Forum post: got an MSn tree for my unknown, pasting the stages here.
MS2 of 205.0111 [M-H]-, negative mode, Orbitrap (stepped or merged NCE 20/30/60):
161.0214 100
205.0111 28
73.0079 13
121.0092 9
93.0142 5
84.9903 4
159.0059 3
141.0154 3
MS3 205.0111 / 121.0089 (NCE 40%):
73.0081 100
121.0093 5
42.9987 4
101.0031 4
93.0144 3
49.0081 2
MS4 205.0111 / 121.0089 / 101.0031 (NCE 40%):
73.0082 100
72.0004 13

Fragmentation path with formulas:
C8H4F3O3-, minus CH2F2O2 gives C7H2FO-, minus FH gives C7HO-
Formula: C8H5F3O3
Smiles: O=C(O)c1cc(O)cc(C(F)(F)F)c1
